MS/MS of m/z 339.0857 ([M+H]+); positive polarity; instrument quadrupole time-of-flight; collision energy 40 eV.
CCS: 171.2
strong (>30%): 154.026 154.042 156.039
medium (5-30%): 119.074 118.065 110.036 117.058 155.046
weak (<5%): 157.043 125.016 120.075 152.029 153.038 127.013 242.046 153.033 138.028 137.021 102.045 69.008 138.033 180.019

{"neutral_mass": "338.0782", "precursor_ion": "C14H16ClN4O4+", "fragments": "154.042 C8H9ClN+; 119.074 C8H9N+; 118.065 C8H8N+; 117.058 C8H7N+; 110.036 C4H4N3O+", "formula": "C14H15ClN4O4", "groups": "amide, methoxy, nitro, benzene ring, pyrazole, aryl chloride", "smiles": "COC(CNC(=O)c1n[nH]c(C)c1[N+](=O)[O-])c1cccc(Cl)c1", "name": "N-[2-(3-chlorophenyl)-2-methoxyethyl]-5-methyl-4-nitro-1H-pyrazole-3-carboxamide"}
